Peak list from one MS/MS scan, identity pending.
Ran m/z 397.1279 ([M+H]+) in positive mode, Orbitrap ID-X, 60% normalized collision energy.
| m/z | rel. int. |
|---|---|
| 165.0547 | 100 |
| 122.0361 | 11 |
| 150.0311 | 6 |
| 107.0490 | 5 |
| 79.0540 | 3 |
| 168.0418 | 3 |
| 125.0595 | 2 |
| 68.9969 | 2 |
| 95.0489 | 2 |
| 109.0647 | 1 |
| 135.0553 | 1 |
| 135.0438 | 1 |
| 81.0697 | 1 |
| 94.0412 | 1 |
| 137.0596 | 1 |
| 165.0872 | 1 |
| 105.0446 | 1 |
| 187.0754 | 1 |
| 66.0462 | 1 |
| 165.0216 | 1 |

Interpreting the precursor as [M+H]+ gives M = 397.1279 - 1.0073, i.e. 396.1206 Da.
Even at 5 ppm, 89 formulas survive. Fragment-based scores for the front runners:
C12H18F2N6O7 +0.3 ppm, 100%
C22H20O7 -0.7 ppm, 98%
C14H24N2O9S +0.9 ppm, 100%
Tied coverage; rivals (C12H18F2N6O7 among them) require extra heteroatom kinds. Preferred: C22H20O7, -0.7 ppm, RDBE 13.
Working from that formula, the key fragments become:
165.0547 C9H9O3+, loss of C13H12O4
150.0311 C8H6O3+, loss of C14H15O4
122.0361 C7H6O2+, loss of C15H15O5
107.0490 C7H7O+, loss of C15H14O6
79.0540 C6H7+, loss of C16H14O7
Output: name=[7-methyl-6,8-dioxo-3-[(E)-prop-1-enyl]isochromen-7-yl] 4-hydroxy-2-methoxy-6-methylbenzoate; formula=C22H20O7; smiles=CC=CC1=CC2=CC(=O)C(C)(OC(=O)c3c(C)cc(O)cc3OC)C(=O)C2=CO1
Biosynthetic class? Polyketides / Chromanes / Azaphilones
Anyone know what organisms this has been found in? Talaromyces radicus, Aspergillus falconensis
